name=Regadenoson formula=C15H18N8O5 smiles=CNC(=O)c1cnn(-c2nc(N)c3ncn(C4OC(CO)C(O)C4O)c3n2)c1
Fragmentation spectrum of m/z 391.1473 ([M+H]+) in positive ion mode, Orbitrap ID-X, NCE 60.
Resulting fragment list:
[
55.0179 / 8 C3H3O+
57.0335 / 11 C3H5O+
82.0287 / 16
134.0462 / 29 C5H4N5+
135.0303 / 6
149.0234 / 12
152.0567 / 19
161.0571 / 10
177.0522 / 6
185.0573 / 7 C8H5N6+
200.0681 / 9 C8H6N7+
201.0520 / 18
202.0838 / 51 C8H8N7+
228.0631 / 100 C9H6N7O+
242.0788 / 11 C10H8N7O+
259.1052 / 36 C10H11N8O+
]
